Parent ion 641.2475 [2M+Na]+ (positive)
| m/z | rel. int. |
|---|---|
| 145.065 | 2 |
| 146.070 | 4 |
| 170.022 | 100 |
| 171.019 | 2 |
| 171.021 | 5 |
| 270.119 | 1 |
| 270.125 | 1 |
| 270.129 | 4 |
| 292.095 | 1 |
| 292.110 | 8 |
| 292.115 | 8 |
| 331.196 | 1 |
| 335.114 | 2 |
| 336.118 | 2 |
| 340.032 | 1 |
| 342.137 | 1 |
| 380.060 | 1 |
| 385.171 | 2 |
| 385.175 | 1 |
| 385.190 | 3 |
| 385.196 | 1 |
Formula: C15H17F2N3O2
Precursor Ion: C30H34F4N6NaO4+
Smiles: Cn1cc(C(=O)Nc2cc(F)c(OC(C)(C)C)c(F)c2)cn1
Name: N-[4-(tert-butoxy)-3,5-difluorophenyl]-1-methyl-1H-pyrazole-4-carboxamide
Instrument: Bruker timsTOF Pro 2
Collision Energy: 60 eV
Ccs: 244.9
